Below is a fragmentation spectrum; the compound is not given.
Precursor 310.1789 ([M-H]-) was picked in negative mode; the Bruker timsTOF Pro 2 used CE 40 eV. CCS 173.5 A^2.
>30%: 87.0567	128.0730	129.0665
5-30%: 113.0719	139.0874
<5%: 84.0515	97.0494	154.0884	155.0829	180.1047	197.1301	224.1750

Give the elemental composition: C15H25N3O4. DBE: 5. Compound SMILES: CC(=O)NC(C)C(=O)NC1CC(N(CC(=O)O)CC2CC2)C1.
